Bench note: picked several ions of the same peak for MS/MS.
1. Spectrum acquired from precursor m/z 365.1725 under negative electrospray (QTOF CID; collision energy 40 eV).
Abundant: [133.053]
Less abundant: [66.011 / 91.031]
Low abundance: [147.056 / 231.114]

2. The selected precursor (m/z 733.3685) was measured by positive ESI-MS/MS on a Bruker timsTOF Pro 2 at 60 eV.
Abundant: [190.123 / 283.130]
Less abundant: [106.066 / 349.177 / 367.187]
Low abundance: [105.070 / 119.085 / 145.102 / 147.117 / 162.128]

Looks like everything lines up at 366.1798 from 365.1725 as [M-H]-; 366.1806 from 733.3685 as [2M+H]+ neutral.
Formula: C19H22N6O2. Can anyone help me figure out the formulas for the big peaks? from the [2M+H]+ precursor, 367.187 C19H23N6O2+, 349.177 C19H21N6O+, 283.130 C14H15N6O+, 190.123 C12H16NO+, 106.066 C7H8N+. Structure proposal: CCC(C)C(=O)Nc1cccc(CNC(=O)c2nc3nccc(C)n3n2)c1.
